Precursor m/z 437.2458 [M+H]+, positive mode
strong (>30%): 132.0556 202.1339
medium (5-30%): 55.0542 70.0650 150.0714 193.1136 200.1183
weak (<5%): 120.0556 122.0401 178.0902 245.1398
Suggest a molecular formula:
C24H29FN6O
Assign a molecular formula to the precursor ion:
C24H30FN6O+
Index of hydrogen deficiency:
13
Predicted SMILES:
CC1CCN(c2ccc(-c3noc(CN4CCN(c5ccccc5F)CC4)n3)cn2)CC1
Instrument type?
Orbitrap ID-X
Energy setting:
NCE 60%
